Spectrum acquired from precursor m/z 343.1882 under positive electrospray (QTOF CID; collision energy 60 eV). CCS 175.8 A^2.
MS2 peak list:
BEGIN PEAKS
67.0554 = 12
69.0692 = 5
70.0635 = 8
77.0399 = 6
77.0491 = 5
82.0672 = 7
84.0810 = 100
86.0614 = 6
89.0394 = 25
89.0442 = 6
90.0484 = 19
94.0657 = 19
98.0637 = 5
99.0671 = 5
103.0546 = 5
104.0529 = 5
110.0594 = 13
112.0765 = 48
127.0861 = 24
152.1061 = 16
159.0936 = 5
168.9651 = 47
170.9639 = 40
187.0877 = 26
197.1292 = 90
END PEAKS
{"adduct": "[M+H]+", "formula": "C17H22N6O2", "smiles": "NC(=O)C1CCCN(C(=O)CCCn2nnc(-c3ccccc3)n2)C1"}
